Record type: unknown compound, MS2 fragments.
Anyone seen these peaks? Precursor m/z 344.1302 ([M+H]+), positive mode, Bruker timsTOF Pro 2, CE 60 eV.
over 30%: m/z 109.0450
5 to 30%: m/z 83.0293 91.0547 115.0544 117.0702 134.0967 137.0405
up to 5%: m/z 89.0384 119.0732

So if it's [M+H]+, the molecule itself is 344.1302 - 1.0073 = 343.1229 Da.
Of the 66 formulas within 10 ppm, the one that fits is C19H18FNO4 (+2.7 ppm, RDBE 11).
How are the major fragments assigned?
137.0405 C8H6FO+, loss of C11H13NO3
134.0967 C9H12N+, loss of C10H7FO4
119.0732 C8H9N+, loss of C11H10FO4
117.0702 C9H9+, loss of C10H10FNO4
115.0544 C9H7+, loss of C10H12FNO4
109.0450 C7H6F+, loss of C12H13NO4; fluorobenzyl
91.0547 C7H7+, loss of C12H12FNO4; benzyl/tropylium
83.0293 C5H4F+, loss of C14H15NO4
Assigned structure C1c2cc(F)ccc2OC1C(=O)NCC(C)(C(=O)O)c1ccccc1; molecular formula C19H18FNO4.
Isomeric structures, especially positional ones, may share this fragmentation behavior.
